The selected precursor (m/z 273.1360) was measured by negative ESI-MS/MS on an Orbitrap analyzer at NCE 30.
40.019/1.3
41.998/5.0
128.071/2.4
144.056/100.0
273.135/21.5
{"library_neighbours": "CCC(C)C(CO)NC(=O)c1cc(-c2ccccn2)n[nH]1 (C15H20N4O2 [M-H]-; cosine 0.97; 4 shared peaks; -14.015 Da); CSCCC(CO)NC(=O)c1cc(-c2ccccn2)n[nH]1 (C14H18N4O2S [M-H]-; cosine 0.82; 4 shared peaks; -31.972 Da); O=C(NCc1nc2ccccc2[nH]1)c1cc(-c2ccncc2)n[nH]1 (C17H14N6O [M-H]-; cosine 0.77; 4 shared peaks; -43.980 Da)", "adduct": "[M-H]-", "neutral_mass": "274.1430", "formula": "C14H18N4O2", "precursor_ion": "C14H17N4O2-", "diagnostic_ions": "41.998 = cyanate", "smiles": "CC(C)C(CO)NC(=O)c1cc(-c2ccncc2)n[nH]1"}
